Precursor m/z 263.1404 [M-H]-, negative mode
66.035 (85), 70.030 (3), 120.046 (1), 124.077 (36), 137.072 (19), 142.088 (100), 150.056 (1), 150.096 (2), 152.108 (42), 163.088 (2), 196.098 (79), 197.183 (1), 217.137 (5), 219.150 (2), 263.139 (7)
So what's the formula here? C14H20N2O3. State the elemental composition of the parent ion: C14H19N2O3-. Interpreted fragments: 196.098 C10H14NO3-, 152.108 C9H14NO-, 142.088 C7H12NO2-, 137.072 C7H9N2O-, 124.077 C7H10NO-, 66.035 C4H4N-. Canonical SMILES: O=C(CCn1cccc1)NC1CCC(C(=O)O)CC1. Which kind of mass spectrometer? Bruker timsTOF Pro 2. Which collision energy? 40 eV. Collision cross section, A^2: 164.5.
